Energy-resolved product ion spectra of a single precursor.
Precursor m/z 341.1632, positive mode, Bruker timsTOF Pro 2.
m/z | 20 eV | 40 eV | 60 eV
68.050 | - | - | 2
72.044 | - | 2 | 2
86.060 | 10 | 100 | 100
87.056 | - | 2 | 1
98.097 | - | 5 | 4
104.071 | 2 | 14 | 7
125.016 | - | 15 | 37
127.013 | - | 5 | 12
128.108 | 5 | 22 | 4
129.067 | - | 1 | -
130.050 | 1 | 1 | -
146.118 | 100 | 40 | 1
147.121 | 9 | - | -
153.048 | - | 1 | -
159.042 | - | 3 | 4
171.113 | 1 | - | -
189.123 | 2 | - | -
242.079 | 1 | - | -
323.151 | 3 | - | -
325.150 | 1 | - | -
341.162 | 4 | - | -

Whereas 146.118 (C7H16NO2+) is the most intense fragment under gentle conditions, 86.060 (C4H8NO+) prevails under harsh ones.
Adduct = [M+H]+
Fragments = 146.118 C7H16NO2+; 128.108 C7H14NO+; 125.016 C7H6Cl+; 86.060 C4H8NO+
Formula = C17H25ClN2O3
Smiles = CCC(NC(=O)N1CCOCC1CC(C)O)c1cccc(Cl)c1
